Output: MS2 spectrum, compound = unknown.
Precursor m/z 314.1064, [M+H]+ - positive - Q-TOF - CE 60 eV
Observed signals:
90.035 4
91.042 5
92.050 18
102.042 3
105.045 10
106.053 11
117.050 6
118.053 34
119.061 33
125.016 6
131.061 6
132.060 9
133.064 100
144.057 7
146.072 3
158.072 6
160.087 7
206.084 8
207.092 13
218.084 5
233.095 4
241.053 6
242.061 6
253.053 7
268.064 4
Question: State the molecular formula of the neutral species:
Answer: C17H16ClN3O
Question: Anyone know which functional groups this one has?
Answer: aniline nitrogen, benzene ring, morpholine, imidazole, aryl chloride
Question: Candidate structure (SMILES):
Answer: [nH]1c(N2CCOC(c3ccc(Cl)cc3)C2)nc2ccccc12
